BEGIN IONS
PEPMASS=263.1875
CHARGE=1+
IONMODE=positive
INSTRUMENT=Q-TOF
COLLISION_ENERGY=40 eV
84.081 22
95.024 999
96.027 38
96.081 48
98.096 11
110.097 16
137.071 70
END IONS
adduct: [M+H]+
neutral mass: 262.1794
precursor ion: C14H23N4O+
fragments: 137.071 C7H9N2O+, 96.081 C6H10N+, 95.024 C4H3N2O+
formula: C14H22N4O
rdbe: 6
smiles: CC(C)n1nccc1C(=O)N1CCC2(CN(C)C2)C1
name: 2-methyl-6-[1-(propan-2-yl)-1H-pyrazole-5-carbonyl]-2,6-diazaspiro[3.4]octane
